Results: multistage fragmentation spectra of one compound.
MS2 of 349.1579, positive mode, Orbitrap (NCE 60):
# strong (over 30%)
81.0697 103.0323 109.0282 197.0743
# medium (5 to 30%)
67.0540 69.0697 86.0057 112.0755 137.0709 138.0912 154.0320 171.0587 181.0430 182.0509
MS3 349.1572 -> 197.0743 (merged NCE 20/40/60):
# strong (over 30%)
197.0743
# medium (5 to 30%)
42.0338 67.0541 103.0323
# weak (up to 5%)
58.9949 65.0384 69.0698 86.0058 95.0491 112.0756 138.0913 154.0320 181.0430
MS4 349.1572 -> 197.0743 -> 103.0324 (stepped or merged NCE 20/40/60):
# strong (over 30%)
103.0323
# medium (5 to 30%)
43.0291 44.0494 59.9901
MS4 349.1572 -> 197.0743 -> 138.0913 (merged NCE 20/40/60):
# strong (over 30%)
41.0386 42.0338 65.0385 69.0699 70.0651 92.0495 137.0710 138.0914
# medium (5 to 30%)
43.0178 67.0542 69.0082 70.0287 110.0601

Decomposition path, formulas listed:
C18H25N2O3S+ -(C9H12O2)-> C9H13N2OS+ -(CHNS)-> C8H12NO+
{"adduct": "[M+H]+", "formula": "C18H24N2O3S", "smiles": "CCc1c(C)[nH]c(SCCOc2ccc(OC(C)C)cc2)nc1=O"}
